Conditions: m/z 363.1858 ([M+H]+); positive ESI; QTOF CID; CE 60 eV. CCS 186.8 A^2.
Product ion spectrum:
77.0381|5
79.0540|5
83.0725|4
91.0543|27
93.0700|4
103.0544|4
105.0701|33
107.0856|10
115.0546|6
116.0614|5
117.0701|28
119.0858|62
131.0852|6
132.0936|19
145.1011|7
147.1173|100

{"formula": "C18H26N4O2S", "rdbe": "8", "smiles": "Cc1c(C)c(C)c(S(=O)(=O)N2CCCC(n3cncn3)C2)c(C)c1C"}
